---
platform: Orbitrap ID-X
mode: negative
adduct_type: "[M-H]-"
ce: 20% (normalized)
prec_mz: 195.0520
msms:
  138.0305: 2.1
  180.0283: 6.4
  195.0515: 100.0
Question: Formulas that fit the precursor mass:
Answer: C7H16O2S2 (+0.5 ppm), C7H8N4O3 (-1.9 ppm), C6H12O7 (+5.0 ppm); 4 CHNOPSFCl formulas within 5 ppm
Question: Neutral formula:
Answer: C7H8N4O3
Question: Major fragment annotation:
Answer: 180.0283 C6H4N4O3-
Question: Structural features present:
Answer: imidazole, pyrimidine
Question: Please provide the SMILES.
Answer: Cn1c(=O)c2[nH]c(=O)[nH]c2n(C)c1=O
Question: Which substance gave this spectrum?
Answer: 1,3-Dimethyluric acid
